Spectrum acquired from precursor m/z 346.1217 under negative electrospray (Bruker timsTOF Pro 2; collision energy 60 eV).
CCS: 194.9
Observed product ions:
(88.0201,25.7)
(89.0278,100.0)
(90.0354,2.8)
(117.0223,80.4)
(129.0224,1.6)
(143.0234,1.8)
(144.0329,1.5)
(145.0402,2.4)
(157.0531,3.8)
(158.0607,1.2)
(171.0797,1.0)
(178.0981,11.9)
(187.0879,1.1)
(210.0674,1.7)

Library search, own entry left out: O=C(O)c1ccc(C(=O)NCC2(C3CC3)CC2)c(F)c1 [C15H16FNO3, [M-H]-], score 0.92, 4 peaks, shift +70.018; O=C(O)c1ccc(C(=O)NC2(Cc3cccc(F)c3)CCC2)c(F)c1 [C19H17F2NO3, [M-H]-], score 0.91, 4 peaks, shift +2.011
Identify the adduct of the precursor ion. [M-H]-
Elemental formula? C17H18FN3O4
What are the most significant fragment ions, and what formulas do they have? 178.0981 C9H12N3O-, 117.0223 C7H3NO-
Any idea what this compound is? 4-{[1-(3-cyclopropyl-1,2,4-oxadiazol-5-yl)-2-methylpropyl]carbamoyl}-3-fluorobenzoic acid
Predicted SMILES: CC(C)C(NC(=O)c1ccc(C(=O)O)cc1F)c1nc(C2CC2)no1
